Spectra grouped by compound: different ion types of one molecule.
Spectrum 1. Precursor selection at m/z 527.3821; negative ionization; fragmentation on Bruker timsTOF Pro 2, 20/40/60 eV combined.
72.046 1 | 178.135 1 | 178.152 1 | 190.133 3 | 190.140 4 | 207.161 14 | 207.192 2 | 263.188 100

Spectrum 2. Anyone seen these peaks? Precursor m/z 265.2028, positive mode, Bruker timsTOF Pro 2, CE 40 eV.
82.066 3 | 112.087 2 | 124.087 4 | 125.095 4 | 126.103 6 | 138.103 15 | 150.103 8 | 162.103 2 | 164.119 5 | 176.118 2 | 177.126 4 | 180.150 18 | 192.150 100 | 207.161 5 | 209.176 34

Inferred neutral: 264.1947 from 527.3821 as [2M-H]-, 264.1955 from 265.2028 as [M+H]+
Formula: C14H24N4O
Fragments: from the [M+H]+ precursor, 209.176 C11H21N4+, 192.150 C11H18N3+, 180.150 C10H18N3+, 150.103 C8H12N3+, 138.103 C7H12N3+
Name: 1-(4-{[5-(propan-2-yl)-1H-1,2,4-triazol-3-yl]methyl}piperidin-1-yl)propan-1-one
Smiles: CCC(=O)N1CCC(Cc2n[nH]c(C(C)C)n2)CC1
